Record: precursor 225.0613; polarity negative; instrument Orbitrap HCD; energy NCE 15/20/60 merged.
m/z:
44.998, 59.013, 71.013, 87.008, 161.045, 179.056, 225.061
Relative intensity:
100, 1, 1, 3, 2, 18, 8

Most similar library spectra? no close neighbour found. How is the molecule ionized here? [M+HCOO]-. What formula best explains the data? C6H12O6. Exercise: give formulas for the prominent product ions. 179.056 C6H11O6-, 87.008 C3H3O3-. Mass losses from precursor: CH2O2 (formic acid from the adduct) to 179.056. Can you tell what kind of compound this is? Alcohols and polyols. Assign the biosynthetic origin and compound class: Carbohydrates > Polyols. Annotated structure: OC1C(O)C(O)C(O)C(O)C1O. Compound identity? inositol. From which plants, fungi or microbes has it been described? Glycine max, Pisum sativum, Phaseolus vulgaris, among others.
